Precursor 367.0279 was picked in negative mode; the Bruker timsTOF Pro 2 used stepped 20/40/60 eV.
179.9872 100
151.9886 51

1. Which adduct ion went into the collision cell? [M+Cl]-
2. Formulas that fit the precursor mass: C9H15F3N4O2S2 (-1.1 ppm), C14H12N4O4S (+1.7 ppm), C13H17ClN2O4S (-3.8 ppm), C20H7F3N2 (+7.1 ppm); 100 CHNOPSFCl formulas within 10 ppm
3. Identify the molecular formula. C13H17ClN2O4S
4. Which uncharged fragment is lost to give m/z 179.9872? C5H14ClNO2S
5. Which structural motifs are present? carboxylic acid, tertiary amine, sulfonamide, benzene ring, pyrrolidine, aryl chloride
6. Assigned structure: CS(=O)(=O)NC1CCN(Cc2cc(C(=O)O)ccc2Cl)C1
